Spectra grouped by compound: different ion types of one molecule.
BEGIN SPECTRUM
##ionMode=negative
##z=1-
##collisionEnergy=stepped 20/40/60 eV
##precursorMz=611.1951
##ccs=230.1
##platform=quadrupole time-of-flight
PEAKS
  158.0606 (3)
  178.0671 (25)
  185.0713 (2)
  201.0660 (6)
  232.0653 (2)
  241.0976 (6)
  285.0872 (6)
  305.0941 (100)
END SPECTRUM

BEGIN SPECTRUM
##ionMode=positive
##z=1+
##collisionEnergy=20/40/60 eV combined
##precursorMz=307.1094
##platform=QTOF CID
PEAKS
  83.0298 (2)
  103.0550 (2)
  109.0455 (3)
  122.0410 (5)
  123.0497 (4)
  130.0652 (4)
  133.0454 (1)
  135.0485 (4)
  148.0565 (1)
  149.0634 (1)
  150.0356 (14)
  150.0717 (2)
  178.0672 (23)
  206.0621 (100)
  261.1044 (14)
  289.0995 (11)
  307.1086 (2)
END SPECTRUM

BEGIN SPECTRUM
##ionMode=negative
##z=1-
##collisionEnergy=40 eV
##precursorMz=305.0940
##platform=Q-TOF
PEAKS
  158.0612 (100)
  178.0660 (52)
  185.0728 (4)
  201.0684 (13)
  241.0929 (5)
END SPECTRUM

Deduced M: 306.1012 from 611.1951 as [2M-H]-, 306.1021 from 307.1094 as [M+H]+, 306.1013 from 305.0940 as [M-H]-.
Q: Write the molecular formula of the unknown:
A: C15H15FN2O4
Q: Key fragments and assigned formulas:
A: from the [M-H]- precursor, 158.0612 C10H8NO-
Q: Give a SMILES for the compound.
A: O=C(NC1(C(=O)O)CC1)c1cc(N2CCCC2=O)ccc1F
Q: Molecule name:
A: 1-[2-fluoro-5-(2-oxopyrrolidin-1-yl)benzamido]cyclopropane-1-carboxylic acid
